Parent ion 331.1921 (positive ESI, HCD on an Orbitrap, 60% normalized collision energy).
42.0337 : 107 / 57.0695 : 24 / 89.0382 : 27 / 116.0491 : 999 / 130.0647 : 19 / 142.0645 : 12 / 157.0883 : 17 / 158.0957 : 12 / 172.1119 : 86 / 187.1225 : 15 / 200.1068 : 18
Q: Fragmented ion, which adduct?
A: [M+H]+
Q: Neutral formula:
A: C21H22N4
Q: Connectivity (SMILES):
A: CC(C)c1nc2ccccc2n1C1CN(Cc2cccc(C#N)c2)C1
